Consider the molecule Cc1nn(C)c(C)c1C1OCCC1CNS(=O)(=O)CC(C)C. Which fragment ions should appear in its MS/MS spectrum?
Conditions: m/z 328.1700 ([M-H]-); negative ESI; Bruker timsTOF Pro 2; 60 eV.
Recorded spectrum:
63.9626;0.55
64.9704;0.44
78.9732;1.00
79.9820;0.26
91.9809;0.23
136.0419;0.16
145.0748;0.03
151.0867;0.08
CCS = 181.8
